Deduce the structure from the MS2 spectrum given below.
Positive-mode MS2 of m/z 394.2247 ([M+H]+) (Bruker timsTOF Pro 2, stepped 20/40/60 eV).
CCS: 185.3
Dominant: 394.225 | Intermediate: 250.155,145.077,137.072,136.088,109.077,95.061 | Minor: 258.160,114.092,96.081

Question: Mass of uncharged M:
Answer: 393.2165
Question: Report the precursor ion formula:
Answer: C22H28N5O2+
Question: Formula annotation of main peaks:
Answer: 250.155 C13H20N3O2+, 145.077 C9H9N2+, 137.072 C7H9N2O+, 136.088 C7H10N3+, 109.077 C6H9N2+
Question: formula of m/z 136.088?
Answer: C7H10N3+
Question: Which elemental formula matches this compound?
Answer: C22H27N5O2
Question: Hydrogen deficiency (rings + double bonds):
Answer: 12
Question: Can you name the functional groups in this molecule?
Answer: amide; alcohol; benzene ring; imidazole; pyrazole
Question: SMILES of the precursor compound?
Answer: Cc1cc(CCC(=O)NC2CC(Cn3ccnc3-c3ccccc3)CC2O)[nH]n1
